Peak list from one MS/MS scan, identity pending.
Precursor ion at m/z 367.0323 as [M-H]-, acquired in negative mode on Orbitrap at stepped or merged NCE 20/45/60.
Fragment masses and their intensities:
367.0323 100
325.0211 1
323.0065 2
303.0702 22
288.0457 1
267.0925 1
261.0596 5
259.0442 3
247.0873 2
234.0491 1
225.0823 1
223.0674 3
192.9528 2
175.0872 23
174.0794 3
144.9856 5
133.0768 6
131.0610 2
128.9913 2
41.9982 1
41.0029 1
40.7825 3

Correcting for [M-H]-, the parent compound comes out at 367.0323 + 1.0073 = 368.0396 Da.
Of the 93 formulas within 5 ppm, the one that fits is C16H14ClFN2O3S (-0.5 ppm, RDBE 10).
Diagnostic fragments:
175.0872 C10H11N2O-, loss of C6H2ClFO2S
133.0768 C8H9N2-, loss of C8H4ClFO3S
Match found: C16H14ClFN2O3S / CC(=O)N1Cc2ccc(NS(=O)(=O)c3cc(F)cc(Cl)c3)cc2C1
